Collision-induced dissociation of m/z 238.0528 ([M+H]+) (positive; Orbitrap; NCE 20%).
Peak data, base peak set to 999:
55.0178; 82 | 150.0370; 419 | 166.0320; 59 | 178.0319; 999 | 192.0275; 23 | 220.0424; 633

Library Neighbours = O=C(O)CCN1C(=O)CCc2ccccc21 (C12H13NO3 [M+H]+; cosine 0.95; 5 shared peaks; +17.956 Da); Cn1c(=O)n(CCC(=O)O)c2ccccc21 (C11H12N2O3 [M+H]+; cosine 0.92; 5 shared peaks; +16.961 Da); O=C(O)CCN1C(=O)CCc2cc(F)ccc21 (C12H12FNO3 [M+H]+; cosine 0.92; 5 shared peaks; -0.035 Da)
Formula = C11H11NO3S
Fragments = 220.0424 C11H10NO2S+; 178.0319 C9H8NOS+; 166.0320 C8H8NOS+; 150.0370 C8H8NS+; 55.0178 C3H3O+
Smiles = N1(CCC(=O)O)C(=O)CSc2ccccc21
